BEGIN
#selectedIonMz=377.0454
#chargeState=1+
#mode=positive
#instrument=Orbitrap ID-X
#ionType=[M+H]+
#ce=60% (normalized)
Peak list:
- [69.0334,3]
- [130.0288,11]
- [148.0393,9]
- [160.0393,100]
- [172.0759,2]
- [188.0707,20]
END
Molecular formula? C18H14Cl2N2O3
Putative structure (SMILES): O=C(CCCN1C(=O)c2ccccc2C1=O)Nc1cccc(Cl)c1Cl
